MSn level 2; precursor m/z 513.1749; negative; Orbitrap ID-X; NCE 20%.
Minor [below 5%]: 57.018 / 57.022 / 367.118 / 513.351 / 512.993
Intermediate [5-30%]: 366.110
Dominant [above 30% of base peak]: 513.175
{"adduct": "[M-H]-", "formula": "C27H30O10", "fragments": "366.110 C21H18O6-", "class": "Flavonoids / Flavonoid glycosides", "np_class": "Shikimates and Phenylpropanoids > Flavonoids", "smiles": "COc1ccc(-c2oc3c(CC=C(C)C)c(O)cc(O)c3c(=O)c2OC2OC(C)C(O)C(O)C2O)cc1", "name": "Baohuoside I", "main_family": "Berberidaceae"}
